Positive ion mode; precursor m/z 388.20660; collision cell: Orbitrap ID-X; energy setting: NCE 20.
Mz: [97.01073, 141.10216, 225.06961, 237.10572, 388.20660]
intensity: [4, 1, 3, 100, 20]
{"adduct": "[M+H]+", "candidate_formulas": "C15H35Cl2N5S (+0.8 ppm), C29H25N (+1.6 ppm), C12H31FN7O2PS (+3.0 ppm), C21H29N3O2S (+3.3 ppm), C20H31ClFNO3 (+4.3 ppm); 36 CHNOPSFCl formulas within 5 ppm", "formula": "C21H29N3O2S", "class": "Benzenoids > Phenol ethers > Anisoles", "smiles": "COc1ccc(CCNC(=O)NCC2CCN(Cc3ccsc3)CC2)cc1"}
